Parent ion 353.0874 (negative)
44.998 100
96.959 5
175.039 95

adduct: [M+HCOO]-
formula: C15H16O7
precursor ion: C16H17O9-
smiles: Cc1cc(=O)oc2cc(OC3OCC(O)C(O)C3O)ccc12
instrument: Orbitrap ID-X
collision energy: NCE 60%
